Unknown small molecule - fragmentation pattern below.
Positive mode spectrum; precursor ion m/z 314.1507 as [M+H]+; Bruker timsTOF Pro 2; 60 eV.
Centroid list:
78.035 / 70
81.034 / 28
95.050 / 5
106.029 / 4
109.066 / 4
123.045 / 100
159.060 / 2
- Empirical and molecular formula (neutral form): C17H19N3O3
- Which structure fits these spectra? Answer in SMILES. Cc1cc(C(=O)NC2CCN(C(=O)c3ccccn3)C2)c(C)o1
